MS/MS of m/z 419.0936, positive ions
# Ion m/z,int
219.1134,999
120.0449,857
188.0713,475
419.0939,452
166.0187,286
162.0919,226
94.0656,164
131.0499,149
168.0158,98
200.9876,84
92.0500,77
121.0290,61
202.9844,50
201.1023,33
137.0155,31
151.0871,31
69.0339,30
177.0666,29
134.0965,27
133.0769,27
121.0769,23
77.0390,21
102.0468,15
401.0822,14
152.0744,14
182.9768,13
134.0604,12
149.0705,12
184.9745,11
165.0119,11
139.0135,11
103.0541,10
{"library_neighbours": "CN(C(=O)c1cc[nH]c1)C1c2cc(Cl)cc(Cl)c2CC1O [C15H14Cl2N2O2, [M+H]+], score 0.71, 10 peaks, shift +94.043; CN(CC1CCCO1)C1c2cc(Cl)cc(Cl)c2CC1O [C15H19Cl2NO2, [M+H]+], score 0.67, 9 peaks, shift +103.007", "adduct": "[M+H]+", "neutral_mass": "418.0851", "candidate_formulas": "C16H13F2N8O2P (-0.9 ppm), C21H20Cl2N2O3 (+2.9 ppm), C19H19Cl2F3N2O (+8.8 ppm), C13H17F2N8O2PS (-9.0 ppm), C14H17ClF2N8OS (-9.4 ppm); 271 CHNOPSFCl formulas within 10 ppm", "formula": "C21H20Cl2N2O3", "name": "4-cyclopropaneamido-N-(4,6-dichloro-2-hydroxy-2,3-dihydro-1H-inden-1-yl)-N-methylbenzamide", "smiles": "CN(C(=O)c1ccc(NC(=O)C2CC2)cc1)C1c2cc(Cl)cc(Cl)c2CC1O", "instrument": "Bruker timsTOF Pro 2", "collision_energy": "20/40/60 eV combined", "ccs": "206.8"}
